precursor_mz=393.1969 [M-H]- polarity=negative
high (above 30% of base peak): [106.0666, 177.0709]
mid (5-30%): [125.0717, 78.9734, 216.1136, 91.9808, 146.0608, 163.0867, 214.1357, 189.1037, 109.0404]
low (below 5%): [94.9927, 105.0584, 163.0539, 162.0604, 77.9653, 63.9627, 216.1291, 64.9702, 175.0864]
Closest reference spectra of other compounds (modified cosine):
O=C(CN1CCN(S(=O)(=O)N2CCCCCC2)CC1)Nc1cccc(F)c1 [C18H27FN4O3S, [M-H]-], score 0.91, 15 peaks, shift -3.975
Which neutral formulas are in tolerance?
C20H36Cl2O3 (+0.1 ppm), C13H29F3N4O6 (+0.7 ppm), C19H30N4O3S (+0.8 ppm), C16H28F2N4O5 (+3.6 ppm), C16H29ClF2N6O (-4.5 ppm); 70 CHNOPSFCl formulas within 10 ppm
Predicted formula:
C19H30N4O3S
Identify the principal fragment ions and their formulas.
216.1136 C12H14N3O-; 214.1357 C13H16N3-; 163.0867 C9H11N2O-; 146.0608 C9H8NO-; 125.0717 C6H9N2O-; 106.0666 C7H8N-; 91.9808 CH2NO2S-; 78.9734 HNO2S-
Inferred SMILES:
N(C(=O)CN1CCN(S(=O)(=O)N2CCCCCC2)CC1)c1cccc(C)c1
Instrument:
Bruker timsTOF Pro 2
Collision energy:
60 eV
Collision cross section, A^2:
189.4
